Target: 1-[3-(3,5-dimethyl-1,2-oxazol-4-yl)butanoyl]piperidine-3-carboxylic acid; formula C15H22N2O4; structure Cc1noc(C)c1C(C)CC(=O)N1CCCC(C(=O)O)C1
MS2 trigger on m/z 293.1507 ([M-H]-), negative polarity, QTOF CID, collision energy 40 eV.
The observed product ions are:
249.1610 / 7%
138.0922 / 6%
128.0718 / 100%
126.0922 / 7%
122.0613 / 7%
120.0823 / 8%
97.0661 / 10%
96.0456 / 4%
